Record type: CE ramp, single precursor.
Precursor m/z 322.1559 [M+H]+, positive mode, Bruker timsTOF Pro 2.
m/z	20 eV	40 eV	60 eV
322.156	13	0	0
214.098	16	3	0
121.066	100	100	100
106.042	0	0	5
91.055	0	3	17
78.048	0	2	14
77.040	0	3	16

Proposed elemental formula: C19H19N3O2
Name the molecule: 3-{[(4-methoxyphenyl)methyl]amino}-1-(3-methylphenyl)-1,2-dihydropyrazin-2-one
Inferred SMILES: COc1ccc(CNc2nccn(-c3cccc(C)c3)c2=O)cc1
